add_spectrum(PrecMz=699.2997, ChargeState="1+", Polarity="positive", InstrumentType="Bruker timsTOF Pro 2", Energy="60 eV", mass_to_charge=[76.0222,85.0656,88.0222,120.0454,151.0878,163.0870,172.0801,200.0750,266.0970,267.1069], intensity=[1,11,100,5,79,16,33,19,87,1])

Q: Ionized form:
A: [2M+H]+
Q: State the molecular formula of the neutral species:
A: C17H23N3O3S
Q: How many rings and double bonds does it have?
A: 8
Q: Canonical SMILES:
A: CCC(C)C(=O)N1CSCC1C(=O)Nc1ccc(C(=O)NC)cc1
Q: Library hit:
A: 3-(2-methylbutanoyl)-N-[4-(methylcarbamoyl)phenyl]-1,3-thiazolidine-4-carboxamide
